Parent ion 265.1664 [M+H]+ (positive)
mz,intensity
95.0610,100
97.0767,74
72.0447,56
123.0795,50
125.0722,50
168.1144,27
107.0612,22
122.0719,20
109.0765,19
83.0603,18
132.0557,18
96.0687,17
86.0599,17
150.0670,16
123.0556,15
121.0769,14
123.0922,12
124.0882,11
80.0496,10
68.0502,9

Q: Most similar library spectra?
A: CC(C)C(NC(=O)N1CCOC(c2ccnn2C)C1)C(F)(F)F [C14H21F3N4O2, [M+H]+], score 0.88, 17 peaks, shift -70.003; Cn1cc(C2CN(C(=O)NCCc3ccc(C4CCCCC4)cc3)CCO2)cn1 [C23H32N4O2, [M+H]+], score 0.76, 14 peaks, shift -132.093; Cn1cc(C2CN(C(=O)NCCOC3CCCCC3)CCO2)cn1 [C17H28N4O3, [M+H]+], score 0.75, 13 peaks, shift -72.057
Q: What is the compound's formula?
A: C13H20N4O2
Q: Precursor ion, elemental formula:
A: C13H21N4O2+
Q: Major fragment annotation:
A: 168.1144 C8H14N3O+; 125.0722 C6H9N2O+; 97.0767 C5H9N2+; 95.0610 C5H7N2+; 72.0447 C3H6NO+
Q: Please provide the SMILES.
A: C=C(C)CNC(=O)N1CCOC(c2ccnn2C)C1
Q: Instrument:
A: Bruker timsTOF Pro 2
Q: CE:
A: 40 eV
Q: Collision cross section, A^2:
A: 164.6
